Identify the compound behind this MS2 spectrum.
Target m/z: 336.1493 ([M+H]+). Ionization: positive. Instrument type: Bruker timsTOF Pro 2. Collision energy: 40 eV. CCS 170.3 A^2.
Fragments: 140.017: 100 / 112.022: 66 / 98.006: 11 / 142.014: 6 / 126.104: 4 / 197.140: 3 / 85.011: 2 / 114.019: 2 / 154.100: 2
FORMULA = C15H21N5O2S
SMILES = CC(C)c1n[nH]c(C2CN(C(=O)CCc3cscn3)CCO2)n1
